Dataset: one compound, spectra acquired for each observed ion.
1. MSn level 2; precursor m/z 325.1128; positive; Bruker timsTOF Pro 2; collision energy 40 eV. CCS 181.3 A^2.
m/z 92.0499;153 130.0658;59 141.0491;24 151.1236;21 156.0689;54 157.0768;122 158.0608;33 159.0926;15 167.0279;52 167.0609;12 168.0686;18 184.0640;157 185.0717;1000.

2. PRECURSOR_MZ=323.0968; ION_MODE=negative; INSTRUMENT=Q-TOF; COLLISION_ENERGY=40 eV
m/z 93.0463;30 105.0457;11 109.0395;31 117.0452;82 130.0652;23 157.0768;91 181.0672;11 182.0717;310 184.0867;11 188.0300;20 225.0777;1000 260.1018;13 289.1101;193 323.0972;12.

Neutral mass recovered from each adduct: 324.1055 from 325.1128 as [M+H]+, 324.1041 from 323.0968 as [M-H]-.
1. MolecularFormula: C17H16N4OS
2. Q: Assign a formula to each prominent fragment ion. from the [M-H]- precursor, 182.0717 C11H8N3-; 157.0768 C10H9N2-; 109.0395 C5H5N2O-
3. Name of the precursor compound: N-(5-cyclopropyl-1,3-thiazol-2-yl)-1-[(pyridin-4-yl)methyl]-1H-pyrrole-2-carboxamide
4. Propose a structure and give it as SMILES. O=C(Nc1ncc(C2CC2)s1)c1cccn1Cc1ccncc1
